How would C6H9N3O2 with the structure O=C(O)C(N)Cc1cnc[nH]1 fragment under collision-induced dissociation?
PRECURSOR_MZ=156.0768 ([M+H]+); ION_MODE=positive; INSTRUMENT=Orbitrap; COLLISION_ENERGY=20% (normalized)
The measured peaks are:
```
(83.0602,3) C4H7N2+
(95.0602,6) C5H7N2+
(110.0711,100) C5H8N3+
(156.0767,17) C6H10N3O2+
```
